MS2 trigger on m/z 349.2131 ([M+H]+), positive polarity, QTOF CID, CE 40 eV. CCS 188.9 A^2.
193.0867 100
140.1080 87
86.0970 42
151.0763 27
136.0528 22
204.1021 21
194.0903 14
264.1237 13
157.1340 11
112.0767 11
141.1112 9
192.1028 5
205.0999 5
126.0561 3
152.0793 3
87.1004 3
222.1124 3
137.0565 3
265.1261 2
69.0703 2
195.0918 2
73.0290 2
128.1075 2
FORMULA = C19H28N2O4
NAME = 3-(2-methoxy-4-methylphenoxy)-N-[3-oxo-3-(piperidin-1-yl)propyl]propanamide
SMILES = N(CCC(=O)N1CCCCC1)C(=O)CCOc1ccc(C)cc1OC
